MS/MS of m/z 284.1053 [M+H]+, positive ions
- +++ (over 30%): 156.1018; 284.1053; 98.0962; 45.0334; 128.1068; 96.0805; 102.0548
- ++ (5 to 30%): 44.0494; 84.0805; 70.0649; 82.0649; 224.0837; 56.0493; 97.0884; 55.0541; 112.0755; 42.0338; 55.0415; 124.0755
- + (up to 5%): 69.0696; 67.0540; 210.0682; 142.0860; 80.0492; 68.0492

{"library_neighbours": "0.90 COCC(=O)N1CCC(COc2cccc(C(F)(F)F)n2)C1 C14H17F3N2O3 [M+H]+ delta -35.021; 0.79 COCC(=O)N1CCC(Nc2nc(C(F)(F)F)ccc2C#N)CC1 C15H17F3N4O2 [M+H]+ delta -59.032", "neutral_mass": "283.0975", "candidate_formulas": "C9H15F2N3O5 (+0.2 ppm), C13H10FN7 (-0.5 ppm), C14H18ClNO3 (+1.8 ppm), C13H18NO4P (+2.4 ppm), C10H19F2N3S2 (-2.9 ppm); 15 CHNOPSFCl formulas within 5 ppm", "formula": "C14H18ClNO3", "diagnostic_ions": "84.0805 = tetrahydropyridinium (piperidine type)", "smiles": "COCC(=O)N1CCC(Oc2ccccc2Cl)CC1", "name": "1-[4-(2-chlorophenoxy)piperidin-1-yl]-2-methoxyethan-1-one", "instrument": "Orbitrap ID-X", "collision_energy": "merged NCE 20/30/60"}
